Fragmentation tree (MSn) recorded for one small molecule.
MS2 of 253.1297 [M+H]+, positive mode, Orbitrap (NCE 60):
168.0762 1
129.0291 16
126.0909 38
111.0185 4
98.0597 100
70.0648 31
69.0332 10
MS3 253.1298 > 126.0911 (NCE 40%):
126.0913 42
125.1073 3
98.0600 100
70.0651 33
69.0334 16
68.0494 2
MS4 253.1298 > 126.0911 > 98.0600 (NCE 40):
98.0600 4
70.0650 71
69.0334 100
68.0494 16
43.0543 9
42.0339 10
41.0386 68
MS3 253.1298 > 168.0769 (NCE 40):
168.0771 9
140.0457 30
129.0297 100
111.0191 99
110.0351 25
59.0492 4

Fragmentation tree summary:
C11H17N4O3+ -(C4H5N3O2)-> C7H12NO+ -(C2H4)-> C5H8NO+
C11H17N4O3+ -(C4H7NO)-> C7H10N3O2+
What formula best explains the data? C11H16N4O3. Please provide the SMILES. C1C(=O)NN=C1C(=O)NCCCN1CCCC1=O.
